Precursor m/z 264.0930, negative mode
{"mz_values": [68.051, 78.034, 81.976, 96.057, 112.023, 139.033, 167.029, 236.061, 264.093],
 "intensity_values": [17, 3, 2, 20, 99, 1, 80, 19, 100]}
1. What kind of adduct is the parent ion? [M-H]-
2. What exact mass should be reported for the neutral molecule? 265.0997
3. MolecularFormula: C11H15N5OS
4. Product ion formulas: 236.061 C9H10N5OS-; 167.029 C7H7N2OS-; 112.023 C5H6NS-; 96.057 C4H6N3-
5. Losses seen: C2H4 (ethylene) to 236.061
6. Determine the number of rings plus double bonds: 7
7. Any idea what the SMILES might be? C(C)n1nncc1C(=O)NCc1nc(C)c(C)s1
8. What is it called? N-[(4,5-dimethyl-1,3-thiazol-2-yl)methyl]-1-ethyl-1H-1,2,3-triazole-5-carboxamide
9. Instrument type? Bruker timsTOF Pro 2
10. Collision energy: stepped 20/40/60 eV
11. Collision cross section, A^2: 165.0
